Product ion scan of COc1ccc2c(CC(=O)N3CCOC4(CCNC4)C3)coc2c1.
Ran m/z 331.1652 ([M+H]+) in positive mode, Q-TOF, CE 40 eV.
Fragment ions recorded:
82.0655(1.00) / 161.0604(0.75) / 189.0556(0.16) / 134.0965(0.09) / 163.0763(0.06) / 117.0702(0.06) / 175.0766(0.05) / 135.0813(0.05) / 133.0894(0.04) / 80.0502(0.03) / 133.0655(0.03) / 88.0763(0.03)
Ion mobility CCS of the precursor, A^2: 174.8
